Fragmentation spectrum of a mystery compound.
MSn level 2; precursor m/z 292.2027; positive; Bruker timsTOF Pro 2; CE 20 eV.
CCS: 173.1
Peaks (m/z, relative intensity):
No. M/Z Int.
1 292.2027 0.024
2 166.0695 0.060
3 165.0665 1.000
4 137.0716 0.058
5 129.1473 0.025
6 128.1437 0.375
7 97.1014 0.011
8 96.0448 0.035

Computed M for [M+H]+: 292.2027 - 1.0073 = 291.1954
9 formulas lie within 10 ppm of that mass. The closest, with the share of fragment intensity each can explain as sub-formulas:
C9H25N9S +0.2 ppm, 89%
C16H25N3O2 +2.6 ppm, 95%
C11H26ClN7 +5.5 ppm, 92%
C9H22FN9O +7.9 ppm, 27%
C11H23F2N7 -9.9 ppm, 25%
Chosen: C16H25N3O2. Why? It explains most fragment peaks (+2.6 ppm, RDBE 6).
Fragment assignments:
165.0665 C8H9N2O2+, loss of C8H17N
137.0716 C7H9N2O+, loss of C9H17NO
128.1437 C8H18N+, loss of C8H8N2O2
96.0448 C5H6NO+, loss of C11H20N2O
Putative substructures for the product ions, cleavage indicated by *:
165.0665 *C(=O)Cc1c(C)nc(C)[nH]c1=O
137.0716 *Cc1c(C)nc(C)[nH]c1=O
128.1437 *N(C)CC1CCCCC1
Everything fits N-(cyclohexylmethyl)-2-(2,4-dimethyl-6-oxo-1,6-dihydropyrimidin-5-yl)-N-methylacetamide, C16H25N3O2, SMILES Cc1nc(C)c(CC(=O)N(C)CC2CCCCC2)c(=O)[nH]1.
